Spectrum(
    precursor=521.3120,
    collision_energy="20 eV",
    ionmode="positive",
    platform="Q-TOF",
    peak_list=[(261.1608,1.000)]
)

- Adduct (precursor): [2M+H]+
- Predicted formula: C15H20N2O2
- Formula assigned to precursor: C30H41N4O4+
- Annotate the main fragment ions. 261.1608 C15H21N2O2+
